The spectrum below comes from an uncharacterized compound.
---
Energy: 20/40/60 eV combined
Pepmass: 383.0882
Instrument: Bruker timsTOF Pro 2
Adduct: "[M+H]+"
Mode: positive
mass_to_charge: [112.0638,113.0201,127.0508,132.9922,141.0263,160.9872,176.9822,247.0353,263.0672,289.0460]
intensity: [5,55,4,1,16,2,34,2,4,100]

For [M+H]+ the neutral molecule weighs 383.0882 - 1.0073 = 382.0809.
187 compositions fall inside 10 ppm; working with C17H16F2N2O4S (+2.7 ppm; RDBE 10).
Interpreting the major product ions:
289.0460 C11H11F2N2O3S+, loss of C6H6O
263.0672 C10H13F2N2O2S+, loss of C7H4O2
176.9822 C6H3F2O2S+, loss of C11H14N2O2
113.0201 C6H3F2+, loss of C11H14N2O4S
112.0638 C5H8N2O+, loss of C12H9F2O3S
These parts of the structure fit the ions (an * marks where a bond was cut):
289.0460 *C(=O)N1CCN(S(=O)(=O)c2ccc(F)c(F)c2)CC1
263.0672 *N1CCN(S(=O)(=O)c2ccc(F)c(F)c2)CC1
176.9822 *S(=O)(=O)c1ccc(F)c(F)c1
113.0201 *c1ccc(F)c(F)c1
All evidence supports C17H16F2N2O4S with the connectivity O=C(Oc1ccccc1)N1CCN(S(=O)(=O)c2ccc(F)c(F)c2)CC1.
